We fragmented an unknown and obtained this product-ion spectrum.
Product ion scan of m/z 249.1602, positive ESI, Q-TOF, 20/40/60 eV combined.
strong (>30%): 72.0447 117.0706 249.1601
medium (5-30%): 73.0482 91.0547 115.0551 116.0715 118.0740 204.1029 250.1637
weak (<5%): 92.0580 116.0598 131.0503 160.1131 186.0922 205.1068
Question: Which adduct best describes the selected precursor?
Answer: [M+H]+
Question: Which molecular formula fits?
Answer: C14H20N2O2
Question: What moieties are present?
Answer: urea, benzene ring, morpholine
Question: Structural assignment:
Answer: CN(C)C(=O)N1CCOC(Cc2ccccc2)C1
